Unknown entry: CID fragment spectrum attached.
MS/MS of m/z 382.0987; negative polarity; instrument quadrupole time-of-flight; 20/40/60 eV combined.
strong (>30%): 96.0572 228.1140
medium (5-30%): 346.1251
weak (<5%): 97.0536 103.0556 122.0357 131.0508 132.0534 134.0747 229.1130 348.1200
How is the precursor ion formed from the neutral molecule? [M+Cl]-. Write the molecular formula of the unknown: C17H21N3O3S. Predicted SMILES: Cc1cc(NC(=O)CCc2ccccc2)n(C2CCS(=O)(=O)C2)n1.
